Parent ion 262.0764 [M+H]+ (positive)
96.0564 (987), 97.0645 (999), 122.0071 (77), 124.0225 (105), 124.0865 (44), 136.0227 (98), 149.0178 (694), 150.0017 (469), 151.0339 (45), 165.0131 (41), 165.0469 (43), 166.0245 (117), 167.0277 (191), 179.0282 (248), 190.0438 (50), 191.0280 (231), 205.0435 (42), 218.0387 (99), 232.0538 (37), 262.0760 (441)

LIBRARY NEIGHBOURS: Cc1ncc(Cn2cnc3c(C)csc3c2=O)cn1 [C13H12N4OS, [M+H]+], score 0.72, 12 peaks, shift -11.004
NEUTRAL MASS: 261.0684
FORMULA: C11H11N5OS
SMILES: Cc1csc2c(=O)n(Cc3cnnn3C)cnc12
INSTRUMENT: Bruker timsTOF Pro 2
COLLISION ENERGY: 40 eV
CCS: 160.2
